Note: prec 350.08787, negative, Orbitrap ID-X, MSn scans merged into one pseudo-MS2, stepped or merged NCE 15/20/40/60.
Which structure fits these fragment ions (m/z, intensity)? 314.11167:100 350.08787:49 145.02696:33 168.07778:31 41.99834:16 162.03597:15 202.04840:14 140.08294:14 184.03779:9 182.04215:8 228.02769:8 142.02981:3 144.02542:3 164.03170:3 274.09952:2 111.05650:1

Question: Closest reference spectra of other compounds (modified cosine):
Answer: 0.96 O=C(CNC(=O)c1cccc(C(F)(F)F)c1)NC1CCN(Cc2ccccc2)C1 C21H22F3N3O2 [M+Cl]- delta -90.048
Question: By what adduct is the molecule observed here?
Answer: [M+Cl]-
Question: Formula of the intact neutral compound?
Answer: C14H16F3N3O2
Question: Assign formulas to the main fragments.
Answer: 314.11167 C14H15F3N3O2-, 202.04840 C9H7F3NO-, 184.03779 C9H5F3N-, 168.07778 C7H10N3O2-, 162.03597 C9H5FNO-, 145.02696 C7H4F3-, 140.08294 C6H10N3O-, 41.99834 CNO-
Question: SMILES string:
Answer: O=C(CNC(=O)c1cccc(C(F)(F)F)c1)NC1CCNC1
